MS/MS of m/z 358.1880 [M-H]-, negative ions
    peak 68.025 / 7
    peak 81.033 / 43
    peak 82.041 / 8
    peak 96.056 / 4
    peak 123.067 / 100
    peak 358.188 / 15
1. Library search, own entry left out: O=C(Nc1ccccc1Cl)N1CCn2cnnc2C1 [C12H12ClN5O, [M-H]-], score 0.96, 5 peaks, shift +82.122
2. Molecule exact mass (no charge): 359.1957
3. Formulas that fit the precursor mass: C15H29ClF3N3O (+0.4 ppm), C18H25N5O3 (-1.3 ppm), C11H31ClN7O2P (-3.5 ppm); 21 CHNOPSFCl formulas within 5 ppm
4. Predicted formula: C18H25N5O3
5. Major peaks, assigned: 123.067 C5H7N4-, 82.041 C3H4N3-, 81.033 C3H3N3-
6. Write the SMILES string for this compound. COc1ccc(CC(C)CNC(=O)N2CCn3cnnc3C2)cc1OC
7. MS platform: Orbitrap ID-X
8. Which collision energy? NCE 15/20/60 merged
